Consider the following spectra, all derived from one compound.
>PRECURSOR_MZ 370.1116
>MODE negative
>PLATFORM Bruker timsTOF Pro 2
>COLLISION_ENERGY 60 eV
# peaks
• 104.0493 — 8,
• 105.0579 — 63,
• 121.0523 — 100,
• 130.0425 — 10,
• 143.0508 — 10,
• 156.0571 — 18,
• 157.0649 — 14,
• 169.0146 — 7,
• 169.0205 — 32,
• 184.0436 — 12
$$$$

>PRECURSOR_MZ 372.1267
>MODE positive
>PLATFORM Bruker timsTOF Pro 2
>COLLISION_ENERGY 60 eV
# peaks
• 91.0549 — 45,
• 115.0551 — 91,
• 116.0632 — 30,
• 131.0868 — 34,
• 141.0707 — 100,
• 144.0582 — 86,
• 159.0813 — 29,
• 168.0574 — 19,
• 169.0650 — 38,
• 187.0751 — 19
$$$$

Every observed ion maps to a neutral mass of 371.1189 from 370.1116 as [M-H]-, 371.1194 from 372.1267 as [M+H]+.
- Neutral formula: C20H21NO4S
- Fragment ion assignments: from the [M+H]+ precursor, 169.0650 C12H9O+, 144.0582 C10H8O+, 141.0707 C11H9+, 115.0551 C9H7+, 91.0549 C7H7+
- Annotated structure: Cc1ccc(S(C)(=O)=O)c(NC(=O)C2CC23CCOc2ccccc23)c1
- Name: (3'R,4S)-N-(2-methanesulfonyl-5-methylphenyl)-2,3-dihydrospiro[1-benzopyran-4,1'-cyclopropane]-3'-carboxamide
